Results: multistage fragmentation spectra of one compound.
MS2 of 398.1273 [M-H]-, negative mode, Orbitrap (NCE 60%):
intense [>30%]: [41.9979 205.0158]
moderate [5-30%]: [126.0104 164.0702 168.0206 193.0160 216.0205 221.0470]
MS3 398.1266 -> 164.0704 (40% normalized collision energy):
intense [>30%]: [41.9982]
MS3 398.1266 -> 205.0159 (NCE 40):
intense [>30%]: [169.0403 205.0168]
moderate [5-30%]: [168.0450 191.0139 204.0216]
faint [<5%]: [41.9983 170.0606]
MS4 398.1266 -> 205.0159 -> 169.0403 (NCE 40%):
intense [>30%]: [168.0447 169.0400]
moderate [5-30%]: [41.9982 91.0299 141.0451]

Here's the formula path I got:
C21H21ClN3O3- -(C12H11ClN2O)-> C9H10NO2-
C21H21ClN3O3- -(C11H15NO2)-> C10H6ClN2O- -(ClH)-> C10H5N2O-
State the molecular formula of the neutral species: C21H22ClN3O3
Any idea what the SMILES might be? CCOc1ccc(C(=O)N2CCC3(CC2)NC(=O)c2cccc(Cl)c2N3)cc1
Which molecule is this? 8'-CHLORO-1-(4-ETHOXYBENZOYL)-3',4'-DIHYDRO-1'H-SPIRO[PIPERIDINE-4,2'-QUINAZOLIN]-4'-ONE
